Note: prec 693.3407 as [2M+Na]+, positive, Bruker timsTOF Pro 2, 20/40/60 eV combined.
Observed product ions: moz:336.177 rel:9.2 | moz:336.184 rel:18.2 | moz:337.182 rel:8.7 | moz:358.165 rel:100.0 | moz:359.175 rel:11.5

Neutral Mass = 335.1746
Formula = C19H21N5O
Precursor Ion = C38H42N10NaO2+
Rdbe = 12
Smiles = c1c(NC(=O)Cc2ccc(-n3cccn3)cc2)n[nH]c1C1CCCC1
